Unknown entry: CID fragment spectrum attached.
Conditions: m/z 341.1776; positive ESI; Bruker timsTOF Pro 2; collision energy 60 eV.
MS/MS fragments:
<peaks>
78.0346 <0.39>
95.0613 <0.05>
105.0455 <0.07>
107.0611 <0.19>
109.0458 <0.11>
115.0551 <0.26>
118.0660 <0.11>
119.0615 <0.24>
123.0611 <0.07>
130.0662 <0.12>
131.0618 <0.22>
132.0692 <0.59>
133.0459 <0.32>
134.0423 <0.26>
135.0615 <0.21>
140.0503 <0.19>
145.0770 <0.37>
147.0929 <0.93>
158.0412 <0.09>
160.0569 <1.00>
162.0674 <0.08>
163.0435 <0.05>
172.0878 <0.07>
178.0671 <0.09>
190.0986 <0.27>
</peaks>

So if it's [M+H]+, the molecule itself is 341.1776 - 1.0073 = 340.1703 Da.
Elemental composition C19H21FN4O (+1.1 ppm, RDBE 11), picked from 43 formulas within 10 ppm.
The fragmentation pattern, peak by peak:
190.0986 C10H12N3O+, loss of C9H10FN
160.0569 C10H7FN+, loss of C9H15N3O
135.0615 C9H8F+, loss of C10H14N4O
134.0423 C8H5FN+, loss of C11H17N3O
133.0459 C9H6F+, loss of C10H16N4O
Verdict: O=C(NC1CCN(c2ccccn2)C1)N1CCc2ccc(F)cc2C1 (formula C19H21FN4O).
